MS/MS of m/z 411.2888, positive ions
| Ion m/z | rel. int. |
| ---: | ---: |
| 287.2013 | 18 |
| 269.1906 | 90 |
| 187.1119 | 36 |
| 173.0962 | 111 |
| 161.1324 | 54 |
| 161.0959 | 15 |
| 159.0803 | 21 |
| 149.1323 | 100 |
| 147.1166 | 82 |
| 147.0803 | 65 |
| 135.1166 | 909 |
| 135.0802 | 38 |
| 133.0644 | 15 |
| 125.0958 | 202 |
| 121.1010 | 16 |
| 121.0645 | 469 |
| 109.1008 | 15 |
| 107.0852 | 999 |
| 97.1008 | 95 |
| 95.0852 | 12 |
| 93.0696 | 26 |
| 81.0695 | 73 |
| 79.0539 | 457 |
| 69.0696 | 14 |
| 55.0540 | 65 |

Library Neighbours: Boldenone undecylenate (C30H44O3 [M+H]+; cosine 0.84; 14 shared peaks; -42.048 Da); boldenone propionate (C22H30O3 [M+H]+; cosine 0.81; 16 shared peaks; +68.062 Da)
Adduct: [M+H]+
Candidate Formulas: C27H38O3 (-1.4 ppm), C18H40FN4O3P (-1.7 ppm), C24H39FO4 (-4.2 ppm), C20H43O6P (+4.4 ppm); 20 CHNOPSFCl formulas within 5 ppm
Formula: C27H38O3
Smiles: C1CC2(C)C(OC(=O)CCC3CCCC3)CCC2C2CCC3=CC(=O)C=CC3(C)C12
Name: Boldenone Cypionate
Instrument: Orbitrap ID-X
Collision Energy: NCE 30
